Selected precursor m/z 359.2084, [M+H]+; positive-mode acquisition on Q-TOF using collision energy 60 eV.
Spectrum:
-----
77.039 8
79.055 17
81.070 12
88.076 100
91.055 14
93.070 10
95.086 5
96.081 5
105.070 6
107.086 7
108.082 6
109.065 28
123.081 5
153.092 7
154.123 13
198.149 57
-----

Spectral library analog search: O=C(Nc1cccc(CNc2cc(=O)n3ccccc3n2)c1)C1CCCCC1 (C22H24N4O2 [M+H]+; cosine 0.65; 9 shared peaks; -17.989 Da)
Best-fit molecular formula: C19H26N4O3
Annotated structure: Cc1ccnc(-c2noc(CN3CC4(CCOCC4)CCC3CO)n2)c1
